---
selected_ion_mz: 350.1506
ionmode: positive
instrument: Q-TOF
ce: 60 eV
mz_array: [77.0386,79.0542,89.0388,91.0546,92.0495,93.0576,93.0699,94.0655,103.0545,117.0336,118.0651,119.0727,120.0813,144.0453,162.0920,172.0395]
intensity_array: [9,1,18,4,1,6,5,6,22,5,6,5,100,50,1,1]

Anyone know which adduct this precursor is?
[M+H]+
Which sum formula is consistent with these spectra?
C20H19N3O3
Moieties:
amide, benzene ring, pyridine
Annotated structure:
CC(=O)Nc1cccc(C(C)NC(=O)c2cc3ccccc3c(=O)[nH]2)c1
